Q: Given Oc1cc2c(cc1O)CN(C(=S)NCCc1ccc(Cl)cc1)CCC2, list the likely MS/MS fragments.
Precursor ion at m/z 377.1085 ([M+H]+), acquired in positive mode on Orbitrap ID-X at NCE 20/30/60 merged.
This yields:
- Strong (over 30%): 44.049, 137.060, 180.102
- Medium (5 to 30%): 103.054, 117.070, 135.080, 139.031, 163.075, 206.037, 222.059, 377.108
- Weak (up to 5%): 145.065, 156.057, 178.086, 188.026, 215.041
